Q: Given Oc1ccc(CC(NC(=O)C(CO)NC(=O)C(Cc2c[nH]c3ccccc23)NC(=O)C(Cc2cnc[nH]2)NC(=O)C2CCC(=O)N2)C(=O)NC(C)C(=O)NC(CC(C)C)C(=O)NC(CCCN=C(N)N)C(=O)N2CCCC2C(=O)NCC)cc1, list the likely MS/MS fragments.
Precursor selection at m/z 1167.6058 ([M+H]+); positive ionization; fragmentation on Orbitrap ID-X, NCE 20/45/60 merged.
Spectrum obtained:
70.065;37 C4H8N+
110.071;31 C5H8N3+
159.091;34 C10H11N2+
176.082;33
221.103;40 C10H13N4O2+
249.098;100 C11H13N4O3+
